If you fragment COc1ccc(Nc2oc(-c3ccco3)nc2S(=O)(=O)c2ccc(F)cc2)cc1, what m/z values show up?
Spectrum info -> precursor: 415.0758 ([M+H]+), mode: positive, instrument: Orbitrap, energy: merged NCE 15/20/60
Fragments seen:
| m/z | Int. |
| ---: | ---: |
| 95.0124 | 44 |
| 106.0283 | 30 |
| 123.0674 | 19 |
| 134.0232 | 15 |
| 227.0812 | 13 |
| 255.0759 | 45 |
| 256.0837 | 100 |
| 272.0787 | 17 |
